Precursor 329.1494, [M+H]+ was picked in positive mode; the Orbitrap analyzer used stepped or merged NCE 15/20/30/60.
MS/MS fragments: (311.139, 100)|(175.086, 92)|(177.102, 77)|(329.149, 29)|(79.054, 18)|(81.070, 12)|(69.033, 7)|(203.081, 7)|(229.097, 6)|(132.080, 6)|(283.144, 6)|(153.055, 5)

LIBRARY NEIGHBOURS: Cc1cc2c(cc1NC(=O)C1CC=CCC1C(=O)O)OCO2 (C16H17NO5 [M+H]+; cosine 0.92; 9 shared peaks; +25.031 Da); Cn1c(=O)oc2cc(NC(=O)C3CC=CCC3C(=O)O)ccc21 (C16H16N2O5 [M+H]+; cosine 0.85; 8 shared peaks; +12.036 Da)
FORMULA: C18H20N2O4
PRECURSOR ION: C18H21N2O4+
FRAGMENTS: 311.139 C18H19N2O3+; 229.097 C13H13N2O2+; 203.081 C11H11N2O2+; 177.102 C10H13N2O+; 175.086 C10H11N2O+; 81.070 C6H9+; 79.054 C6H7+; 69.033 C4H5O+
NEUTRAL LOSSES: H2O (water) to 311.139
SMILES: O=C(O)C1CC=CCC1C(=O)Nc1ccc(N2CCCC2=O)cc1
